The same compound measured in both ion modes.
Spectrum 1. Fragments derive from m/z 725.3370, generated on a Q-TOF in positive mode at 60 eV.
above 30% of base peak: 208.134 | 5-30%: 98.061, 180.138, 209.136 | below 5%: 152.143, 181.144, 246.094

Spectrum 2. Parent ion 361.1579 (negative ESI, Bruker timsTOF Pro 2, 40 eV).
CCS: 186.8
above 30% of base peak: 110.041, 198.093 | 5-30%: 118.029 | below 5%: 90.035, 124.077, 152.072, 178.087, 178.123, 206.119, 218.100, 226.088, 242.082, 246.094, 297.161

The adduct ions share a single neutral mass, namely 362.1649 from 725.3370 as [2M+H]+; 362.1652 from 361.1579 as [M-H]-.
1. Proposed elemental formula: C19H23FN2O4
2. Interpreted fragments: from the [2M+H]+ precursor, 180.138 C11H18NO+, 98.061 C5H8NO+
3. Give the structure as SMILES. O=C(O)c1ccc(F)c(NC(=O)C2CCCCC2C(=O)N2CCCC2)c1
